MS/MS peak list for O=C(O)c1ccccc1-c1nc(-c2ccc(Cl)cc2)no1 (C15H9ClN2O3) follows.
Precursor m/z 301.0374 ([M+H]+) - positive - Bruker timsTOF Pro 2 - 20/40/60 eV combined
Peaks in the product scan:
strong (>30%): 283.027 149.024
medium (5-30%): 153.022 130.030 121.029 111.000 104.026 102.034 93.034 75.023
